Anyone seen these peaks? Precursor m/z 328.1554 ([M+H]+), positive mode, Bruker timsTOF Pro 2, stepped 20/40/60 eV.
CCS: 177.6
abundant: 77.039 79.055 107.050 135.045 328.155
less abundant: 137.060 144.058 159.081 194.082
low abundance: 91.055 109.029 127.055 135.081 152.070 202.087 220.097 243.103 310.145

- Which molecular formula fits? C19H21NO4
- Identify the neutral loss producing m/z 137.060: C11H13NO2
- Substructures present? amide, alcohol, methoxy, benzene ring, pyrrolidine, furan
- Structure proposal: COc1cccc(C2CC(O)CN2C(=O)c2ccoc2C2CC2)c1
